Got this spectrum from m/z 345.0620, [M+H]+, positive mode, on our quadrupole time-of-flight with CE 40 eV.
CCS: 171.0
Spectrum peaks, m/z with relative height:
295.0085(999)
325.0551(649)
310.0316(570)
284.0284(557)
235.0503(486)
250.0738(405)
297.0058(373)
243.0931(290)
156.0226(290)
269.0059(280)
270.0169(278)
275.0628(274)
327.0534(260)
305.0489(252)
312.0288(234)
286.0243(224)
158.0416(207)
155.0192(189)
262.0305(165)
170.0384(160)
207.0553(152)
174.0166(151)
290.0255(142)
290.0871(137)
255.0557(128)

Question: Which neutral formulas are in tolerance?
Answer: C11H18Cl2N2O6 (+1.5 ppm), C15H12ClF3N2O2 (+2.3 ppm), C13H17ClN4OS2 (+4.3 ppm), C10H15ClF2N4O3S (+7.5 ppm), C15H18Cl2N2OS (+8.8 ppm); 121 CHNOPSFCl formulas within 10 ppm
Question: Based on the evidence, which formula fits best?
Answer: C15H12ClF3N2O2
Question: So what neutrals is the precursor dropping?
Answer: FH (hydrogen fluoride) to 325.0551
Question: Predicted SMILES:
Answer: COc1ccc(N(C)C(=O)c2cccnc2C(F)(F)F)cc1Cl
